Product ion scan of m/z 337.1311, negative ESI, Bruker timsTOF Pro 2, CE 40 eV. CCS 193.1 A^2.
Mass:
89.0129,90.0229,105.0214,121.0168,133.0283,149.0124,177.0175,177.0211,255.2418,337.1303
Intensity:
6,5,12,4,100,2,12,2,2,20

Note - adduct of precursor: [M-H]-. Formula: C18H18N4O3. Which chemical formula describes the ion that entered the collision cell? C18H17N4O3-. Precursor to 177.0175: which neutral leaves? C11H14N. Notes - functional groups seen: ester, aniline nitrogen, benzene ring, pyridine, pyrrolidine. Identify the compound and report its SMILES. O=C(OCC1CCN(c2ccccc2)C1)c1ccc2n[nH]c(=O)n2c1.
